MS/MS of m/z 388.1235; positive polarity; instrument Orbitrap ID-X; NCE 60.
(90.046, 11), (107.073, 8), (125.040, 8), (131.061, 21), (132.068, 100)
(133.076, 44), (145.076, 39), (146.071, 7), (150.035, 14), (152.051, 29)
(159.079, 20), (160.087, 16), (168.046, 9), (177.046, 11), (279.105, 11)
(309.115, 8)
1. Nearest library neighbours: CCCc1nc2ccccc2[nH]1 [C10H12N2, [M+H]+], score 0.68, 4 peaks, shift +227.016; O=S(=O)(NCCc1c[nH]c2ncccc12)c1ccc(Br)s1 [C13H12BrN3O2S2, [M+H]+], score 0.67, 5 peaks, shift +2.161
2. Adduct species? [M+H]+
3. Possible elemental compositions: C18H18FN5O2S (-0.8 ppm), C19H24Cl2FNO2 (-1.5 ppm), C17H25NO5S2 (-3.1 ppm), C9H18F5N5O6 (-3.9 ppm); 62 CHNOPSFCl formulas within 5 ppm
4. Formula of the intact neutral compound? C18H18FN5O2S
5. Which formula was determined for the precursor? C18H19FN5O2S+
6. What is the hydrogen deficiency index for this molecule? 12
7. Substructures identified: methoxy, aniline nitrogen, benzene ring, aryl fluoride
8. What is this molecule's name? Atuveciclib
9. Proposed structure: c1(-c2ncnc(Nc3cccc(CS(C)(=N)=O)c3)n2)ccc(F)cc1OC
